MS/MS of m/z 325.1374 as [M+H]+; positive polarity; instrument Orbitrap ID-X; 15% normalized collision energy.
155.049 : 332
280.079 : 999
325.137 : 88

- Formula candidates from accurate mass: C19H20N2OS (+1.5 ppm), C11H21F5N2OS (+2.0 ppm), C10H21ClN6O4 (-3.6 ppm), C18H25ClOS (-4.1 ppm); 24 CHNOPSFCl formulas within 5 ppm
- what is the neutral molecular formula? C19H20N2OS
- 2D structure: CN(C)C(CNC(=O)c1cccc2ccccc12)c1cccs1
